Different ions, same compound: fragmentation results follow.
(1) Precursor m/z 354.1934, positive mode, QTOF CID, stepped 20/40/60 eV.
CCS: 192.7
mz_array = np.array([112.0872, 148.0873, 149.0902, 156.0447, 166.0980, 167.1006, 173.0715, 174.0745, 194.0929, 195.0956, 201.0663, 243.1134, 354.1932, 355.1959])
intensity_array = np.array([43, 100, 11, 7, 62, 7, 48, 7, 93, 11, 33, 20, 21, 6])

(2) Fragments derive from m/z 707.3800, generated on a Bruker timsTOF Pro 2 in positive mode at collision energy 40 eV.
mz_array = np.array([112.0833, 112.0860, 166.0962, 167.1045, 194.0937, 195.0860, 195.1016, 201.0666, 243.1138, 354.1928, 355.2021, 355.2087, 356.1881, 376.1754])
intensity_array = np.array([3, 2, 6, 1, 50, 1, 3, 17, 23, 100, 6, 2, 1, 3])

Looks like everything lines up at 353.1861 from 354.1934 as [M+H]+, 353.1864 from 707.3800 as [2M+H]+ neutral.
Formula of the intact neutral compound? C19H23N5O2
Fragment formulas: from the [2M+H]+ precursor, 354.1928 C19H24N5O2+, 243.1138 C14H15N2O2+, 201.0666 C11H9N2O2+, 166.0962 C8H12N3O+
Structure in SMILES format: CCc1cc(NC(=O)CCc2nc(-c3ccc(C(C)C)cc3)no2)[nH]n1
